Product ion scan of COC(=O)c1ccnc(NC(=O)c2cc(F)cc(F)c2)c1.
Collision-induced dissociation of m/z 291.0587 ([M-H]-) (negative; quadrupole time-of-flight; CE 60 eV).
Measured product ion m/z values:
mass = 73.0083,93.0148,113.0189
relative abundance = 36,100,8
ann = C6H-,C6H2F-,C6H3F2-
